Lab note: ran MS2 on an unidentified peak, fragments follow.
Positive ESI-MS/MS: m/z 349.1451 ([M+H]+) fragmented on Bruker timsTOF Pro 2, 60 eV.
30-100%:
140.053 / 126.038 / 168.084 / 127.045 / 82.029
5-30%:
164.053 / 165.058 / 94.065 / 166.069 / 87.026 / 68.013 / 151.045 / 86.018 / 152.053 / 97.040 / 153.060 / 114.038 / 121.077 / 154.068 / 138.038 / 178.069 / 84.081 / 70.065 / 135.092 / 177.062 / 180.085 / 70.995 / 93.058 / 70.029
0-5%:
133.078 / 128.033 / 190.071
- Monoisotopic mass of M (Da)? 348.1368
- Which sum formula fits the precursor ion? C15H21N6O2S+
- Molecular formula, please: C15H20N6O2S
- Functional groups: amide, piperidine, thiazole
- Please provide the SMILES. NC(=O)Cn1cc(C(=O)N2CCCC(c3nc(C)c(C)s3)C2)nn1
